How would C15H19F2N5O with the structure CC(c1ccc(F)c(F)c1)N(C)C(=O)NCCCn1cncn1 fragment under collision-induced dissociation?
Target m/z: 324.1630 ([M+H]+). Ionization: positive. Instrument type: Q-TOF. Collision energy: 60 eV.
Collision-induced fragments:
Intense (above 30% of base peak)	101.039 121.045 141.052
Moderate (5-30%)	75.023 91.055 110.072 115.036 115.087
